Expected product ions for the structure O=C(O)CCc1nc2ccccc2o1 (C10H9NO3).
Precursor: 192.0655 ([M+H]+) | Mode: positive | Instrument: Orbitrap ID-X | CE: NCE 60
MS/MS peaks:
132.0441 999 C8H6NO+
65.0383 793
146.0598 471 C9H8NO+
104.0492 410 C7H6N+
93.0332 207
111.0438 193
95.0489 130
55.0176 93 C3H3O+
91.0539 88
120.0442 86 C7H6NO+
117.0570 81 C8H7N+
77.0383 53 C6H5+
